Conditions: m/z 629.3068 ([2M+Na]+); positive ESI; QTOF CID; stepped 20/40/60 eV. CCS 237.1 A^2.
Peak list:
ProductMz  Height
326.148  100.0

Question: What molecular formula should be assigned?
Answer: C16H21N3O3
Question: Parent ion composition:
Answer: C32H42N6NaO6+
